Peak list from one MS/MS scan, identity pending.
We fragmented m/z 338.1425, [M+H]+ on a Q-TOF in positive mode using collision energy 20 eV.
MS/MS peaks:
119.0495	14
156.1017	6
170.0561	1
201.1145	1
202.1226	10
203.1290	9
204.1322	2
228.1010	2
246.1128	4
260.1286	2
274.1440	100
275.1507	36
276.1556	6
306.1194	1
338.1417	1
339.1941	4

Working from [M+H]+: M = 338.1425 - 1.0073 = 337.1352 Da.
49 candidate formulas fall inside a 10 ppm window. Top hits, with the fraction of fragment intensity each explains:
C17H23NO4S +1.3 ppm, 97%
C13H22F2N3O3P -4.3 ppm, 93%
C10H20FN7O3S +5.9 ppm, 97%
Tied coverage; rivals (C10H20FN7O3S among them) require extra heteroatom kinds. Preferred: C17H23NO4S, +1.3 ppm, RDBE 7.
Peak-by-peak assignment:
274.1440 C16H20NO3+, loss of CH4OS
246.1128 C14H16NO3+, loss of C3H8OS
202.1226 C13H16NO+, loss of C4H8O3S
156.1017 C8H14NO2+, loss of C9H10O2S
119.0495 C8H7O+, loss of C9H17NO3S
Conclusion: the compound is C(=O)(OCC)C1(S(C)=O)CCN(C(=O)c2ccccc2C)CC1, formula C17H23NO4S.
